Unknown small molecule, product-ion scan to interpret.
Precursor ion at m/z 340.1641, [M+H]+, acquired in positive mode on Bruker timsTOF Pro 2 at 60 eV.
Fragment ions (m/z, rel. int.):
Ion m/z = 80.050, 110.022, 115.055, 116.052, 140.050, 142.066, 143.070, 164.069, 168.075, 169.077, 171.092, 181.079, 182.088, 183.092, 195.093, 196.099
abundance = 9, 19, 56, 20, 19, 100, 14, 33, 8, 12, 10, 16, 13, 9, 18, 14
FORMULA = C17H20F3N3O
NAME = [2-({[1-(2,2,2-trifluoroethyl)pyrrolidin-3-yl]methyl}amino)quinolin-3-yl]methanol
SMILES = OCc1cc2ccccc2nc1NCC1CCN(CC(F)(F)F)C1
